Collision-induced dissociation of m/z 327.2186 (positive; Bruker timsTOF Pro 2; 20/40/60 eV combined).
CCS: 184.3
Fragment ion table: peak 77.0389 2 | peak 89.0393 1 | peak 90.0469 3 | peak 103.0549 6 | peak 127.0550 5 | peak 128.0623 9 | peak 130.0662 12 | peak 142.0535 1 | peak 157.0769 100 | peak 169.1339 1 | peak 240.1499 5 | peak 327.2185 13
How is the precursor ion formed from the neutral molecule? [M+H]+
What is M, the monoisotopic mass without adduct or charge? 326.2107
PRECURSOR_FORMULA: C19H27N4O+
Annotate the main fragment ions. 157.0769 C10H9N2+; 130.0662 C9H8N+; 128.0623 C10H8+
Formula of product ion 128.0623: C10H8+
Which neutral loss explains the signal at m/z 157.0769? C9H18N2O
Which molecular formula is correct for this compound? C19H26N4O
Ring/double-bond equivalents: 9
Which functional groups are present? tertiary amine; benzene ring; morpholine; pyrrolidine; pyrazole
Give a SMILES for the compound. C1CN(Cc2ccc(-n3cccn3)cc2)C(C)C1N1CCOCC1
